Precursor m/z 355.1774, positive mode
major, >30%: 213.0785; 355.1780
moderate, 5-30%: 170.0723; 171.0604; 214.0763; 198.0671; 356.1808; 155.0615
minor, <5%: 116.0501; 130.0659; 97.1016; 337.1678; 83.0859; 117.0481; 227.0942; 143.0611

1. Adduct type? [M+H]+
2. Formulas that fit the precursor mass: C11H24ClFN8O2 (+1.8 ppm), C19H22N4O3 (+2.6 ppm), C11H26N6O5S (+4.5 ppm), C13H27ClN4O5 (+8.8 ppm); 50 CHNOPSFCl formulas within 10 ppm
3. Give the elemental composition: C19H22N4O3
4. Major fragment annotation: 213.0785 C11H9N4O+, 155.0615 C10H7N2+, 97.1016 C7H13+
5. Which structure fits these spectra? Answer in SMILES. CC(C)(C)CC(O)Cc1nc(-c2ccc(Oc3ncccn3)cc2)no1
6. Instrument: Bruker timsTOF Pro 2
7. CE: stepped 20/40/60 eV
8. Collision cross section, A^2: 196.2
